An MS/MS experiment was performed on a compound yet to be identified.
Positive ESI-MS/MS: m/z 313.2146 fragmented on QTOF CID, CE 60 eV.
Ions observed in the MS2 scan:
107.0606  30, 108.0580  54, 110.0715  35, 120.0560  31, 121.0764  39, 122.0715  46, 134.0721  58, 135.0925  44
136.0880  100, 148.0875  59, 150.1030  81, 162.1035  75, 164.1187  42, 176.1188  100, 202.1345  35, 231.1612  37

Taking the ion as [M+H]+, the neutral mass is 313.2146 - 1.0073 = 312.2073 Da.
Considering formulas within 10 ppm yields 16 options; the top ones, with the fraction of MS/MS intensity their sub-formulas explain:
C14H25FN6O -0.2 ppm, 92%
C17H24N6 +3.5 ppm, 94%
C14H28N6S -7.3 ppm, 85%
Parsimony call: C17H24N6 (+3.5 ppm, RDBE 9) beats C14H25FN6O, which covers the fragments equally but needs more heteroatom kinds.
Product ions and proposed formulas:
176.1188 C10H14N3+, loss of C7H11N3
162.1035 C9H12N3+, loss of C8H13N3
150.1030 C8H12N3+, loss of C9H13N3
148.0875 C8H10N3+, loss of C9H15N3
136.0880 C7H10N3+, loss of C10H15N3
134.0721 C7H8N3+, loss of C10H17N3
122.0715 C6H8N3+, loss of C11H17N3
Matched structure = 4-[4-(4-cyclopropyl-4H-1,2,4-triazol-3-yl)piperidin-1-yl]-2-(propan-2-yl)pyrimidine, C17H24N6, CC(C)c1nccc(N2CCC(c3nncn3C3CC3)CC2)n1
